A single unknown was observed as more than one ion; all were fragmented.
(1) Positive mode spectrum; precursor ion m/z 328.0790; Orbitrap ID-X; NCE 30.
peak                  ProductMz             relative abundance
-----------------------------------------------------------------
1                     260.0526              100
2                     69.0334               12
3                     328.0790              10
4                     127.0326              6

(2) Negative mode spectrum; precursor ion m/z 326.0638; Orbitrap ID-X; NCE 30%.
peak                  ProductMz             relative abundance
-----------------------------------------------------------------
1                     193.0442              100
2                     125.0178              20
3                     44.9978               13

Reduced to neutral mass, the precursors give 327.0717 from 328.0790 as [M+H]+; 327.0711 from 326.0638 as [M-H]-.
Formula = C13H17N3O3S2
Fragments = from the [M+H]+ precursor, 260.0526 C9H14N3O2S2+, 127.0326 C5H7N2S+, 69.0334 C4H5O+
Smiles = O=C(Nc1nc2c(s1)CN(S(=O)(=O)C1CC1)CC2)C1CC1
